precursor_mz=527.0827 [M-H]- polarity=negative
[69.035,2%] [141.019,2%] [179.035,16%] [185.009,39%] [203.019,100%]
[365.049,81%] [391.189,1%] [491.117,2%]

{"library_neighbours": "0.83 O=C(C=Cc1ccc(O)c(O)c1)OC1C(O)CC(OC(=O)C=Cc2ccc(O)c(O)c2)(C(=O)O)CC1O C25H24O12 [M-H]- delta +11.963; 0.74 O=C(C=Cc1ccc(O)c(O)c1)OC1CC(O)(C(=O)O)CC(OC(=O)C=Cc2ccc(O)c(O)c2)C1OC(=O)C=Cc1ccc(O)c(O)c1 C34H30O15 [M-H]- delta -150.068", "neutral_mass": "528.0904", "formula": "C25H20O13", "diagnostic_ions": "179.035 = caffeate", "class": "Carboxylic acids and derivatives / Tetracarboxylic acids and derivatives", "np_class": "Shikimates and Phenylpropanoids > Phenylpropanoids (C6-C3)", "groups": "carboxylic acid; ester; phenol; benzene ring", "smiles": "O=C(C=Cc1ccc(O)c(O)c1)OC1C=C(C(=O)O)OC(C(=O)O)C1OC(=O)C=Cc1ccc(O)c(O)c1", "name": "(2S,3R,4R)-3,4-bis[[(E)-3-(3,4-dihydroxyphenyl)prop-2-enoyl]oxy]-3,4-dihydro-2H-pyran-2,6-dicarboxylic acid", "reported_from": "Ipomoea batatas", "instrument": "Orbitrap ID-X", "collision_energy": "NCE 20"}
